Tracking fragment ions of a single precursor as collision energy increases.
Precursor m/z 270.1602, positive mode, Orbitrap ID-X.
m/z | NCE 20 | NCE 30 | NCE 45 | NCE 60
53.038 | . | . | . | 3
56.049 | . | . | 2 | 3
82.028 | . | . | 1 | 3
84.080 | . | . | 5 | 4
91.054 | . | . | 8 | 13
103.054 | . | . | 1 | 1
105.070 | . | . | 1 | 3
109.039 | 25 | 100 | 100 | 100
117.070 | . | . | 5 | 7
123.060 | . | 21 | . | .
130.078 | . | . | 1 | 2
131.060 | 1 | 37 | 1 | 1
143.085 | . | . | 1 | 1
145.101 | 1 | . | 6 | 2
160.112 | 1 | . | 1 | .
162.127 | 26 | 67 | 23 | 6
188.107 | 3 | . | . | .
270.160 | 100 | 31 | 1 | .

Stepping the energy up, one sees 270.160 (C16H20N3O+) lose its lead to 109.039 (C5H5N2O+).
1. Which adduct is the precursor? [M+H]+
2. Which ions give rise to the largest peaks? 162.127 C11H16N+, 109.039 C5H5N2O+, 91.054 C7H7+
3. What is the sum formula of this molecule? C16H19N3O
4. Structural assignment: Cc1[nH]ncc1C(=O)N1CCC(c2ccccc2)CC1
